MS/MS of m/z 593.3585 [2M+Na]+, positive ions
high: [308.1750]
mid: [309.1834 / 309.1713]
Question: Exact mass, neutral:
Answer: 285.1841
Question: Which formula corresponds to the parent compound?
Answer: C17H23N3O
Question: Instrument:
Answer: Bruker timsTOF Pro 2
Question: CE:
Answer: 20 eV
Question: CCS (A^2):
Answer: 249.1
